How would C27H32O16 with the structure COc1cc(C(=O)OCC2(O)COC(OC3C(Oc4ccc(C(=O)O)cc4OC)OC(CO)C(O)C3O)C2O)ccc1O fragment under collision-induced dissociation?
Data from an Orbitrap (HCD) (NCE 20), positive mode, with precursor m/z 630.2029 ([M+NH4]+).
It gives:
m/e	Int.	Annotation
97.0279	772	C5H5O2+
151.0388	73	C8H7O3+
181.0494	111	C9H9O4+
247.0601	999	C13H11O5+
265.0706	751	C13H13O6+
283.0814	277	C13H15O7+
